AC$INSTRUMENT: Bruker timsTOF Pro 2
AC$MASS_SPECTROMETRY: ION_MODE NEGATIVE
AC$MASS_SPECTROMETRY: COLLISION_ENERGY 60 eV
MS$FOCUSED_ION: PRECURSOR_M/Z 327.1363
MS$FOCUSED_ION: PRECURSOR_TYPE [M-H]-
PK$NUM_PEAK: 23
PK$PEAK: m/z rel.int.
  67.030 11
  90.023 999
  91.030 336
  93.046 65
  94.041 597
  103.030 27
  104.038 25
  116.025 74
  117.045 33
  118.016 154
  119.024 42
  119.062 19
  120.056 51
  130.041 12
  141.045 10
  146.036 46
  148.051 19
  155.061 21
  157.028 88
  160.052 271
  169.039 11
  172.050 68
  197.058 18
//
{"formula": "C16H17FN6O", "smiles": "CN(CC1CC(F)CN1c1ccncn1)C(=O)c1c[nH]c(C#N)c1"}
